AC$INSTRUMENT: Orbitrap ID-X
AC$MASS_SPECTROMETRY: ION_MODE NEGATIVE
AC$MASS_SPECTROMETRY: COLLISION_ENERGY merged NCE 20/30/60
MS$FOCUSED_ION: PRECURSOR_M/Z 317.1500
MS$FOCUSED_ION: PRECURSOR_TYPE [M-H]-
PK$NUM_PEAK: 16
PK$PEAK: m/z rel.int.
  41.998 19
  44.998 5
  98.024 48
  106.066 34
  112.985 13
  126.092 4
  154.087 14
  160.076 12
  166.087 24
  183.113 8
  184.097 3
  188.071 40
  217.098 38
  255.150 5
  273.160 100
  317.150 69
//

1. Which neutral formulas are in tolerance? C12H22F4N2O3 (+2.0 ppm), C17H22N2O4 (-2.1 ppm), C7H24Cl2N10 (+3.2 ppm), C17H28ClFS (-3.6 ppm); 17 CHNOPSFCl formulas within 5 ppm
2. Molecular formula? C17H22N2O4
3. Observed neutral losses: CO2 (carbon dioxide) to 273.160
4. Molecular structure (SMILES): Cc1ccc(NC(=O)C2CC(=O)N(CC(C)C)C2)cc1C(=O)O
